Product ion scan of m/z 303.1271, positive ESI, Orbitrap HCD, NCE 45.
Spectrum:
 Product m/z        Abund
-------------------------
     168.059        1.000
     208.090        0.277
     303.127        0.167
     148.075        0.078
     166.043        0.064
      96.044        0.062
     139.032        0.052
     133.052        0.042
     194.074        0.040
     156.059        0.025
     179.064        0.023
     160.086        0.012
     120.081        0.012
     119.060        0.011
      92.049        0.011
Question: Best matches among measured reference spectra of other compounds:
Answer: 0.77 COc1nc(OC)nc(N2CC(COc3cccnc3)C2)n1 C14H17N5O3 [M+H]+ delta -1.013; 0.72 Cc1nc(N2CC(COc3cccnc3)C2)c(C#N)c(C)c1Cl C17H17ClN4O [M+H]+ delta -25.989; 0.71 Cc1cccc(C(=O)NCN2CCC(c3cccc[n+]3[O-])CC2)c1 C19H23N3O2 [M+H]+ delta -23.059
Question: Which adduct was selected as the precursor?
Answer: [M+H]+
Question: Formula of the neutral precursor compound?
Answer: C15H18N4OS
Question: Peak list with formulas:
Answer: 208.090 C10H14N3S+, 168.059 C7H10N3S+, 148.075 C9H10NO+
Question: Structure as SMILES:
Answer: c1cncc(OCC2CN(c3cc(C)nc(SC)n3)C2)c1
